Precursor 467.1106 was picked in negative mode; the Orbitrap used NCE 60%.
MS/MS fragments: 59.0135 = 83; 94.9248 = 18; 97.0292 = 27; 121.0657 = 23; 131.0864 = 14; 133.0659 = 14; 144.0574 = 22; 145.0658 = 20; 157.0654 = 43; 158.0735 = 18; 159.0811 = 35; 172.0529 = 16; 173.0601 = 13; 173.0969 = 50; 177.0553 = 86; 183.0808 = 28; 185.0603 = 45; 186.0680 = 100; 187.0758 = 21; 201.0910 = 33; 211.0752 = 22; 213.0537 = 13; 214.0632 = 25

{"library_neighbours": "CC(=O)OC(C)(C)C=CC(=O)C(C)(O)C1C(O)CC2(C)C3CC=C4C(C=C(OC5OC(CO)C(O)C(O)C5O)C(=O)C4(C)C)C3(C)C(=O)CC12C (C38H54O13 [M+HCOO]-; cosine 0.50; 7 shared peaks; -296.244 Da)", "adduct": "[M+Cl]-", "neutral_mass": "432.1420", "formula": "C22H24O9", "diagnostic_ions": "59.0135 = acetate or sugar cross-ring ion", "np_class": "Terpenoids > Sesquiterpenoids", "groups": "ester; lactone; ketone; alcohol; epoxide", "smiles": "C=C1C(=O)OC2C1C(OC(=O)C(=CC)COC(C)=O)C(O)C(C)=C1C(=O)C3OC3(C)C12"}
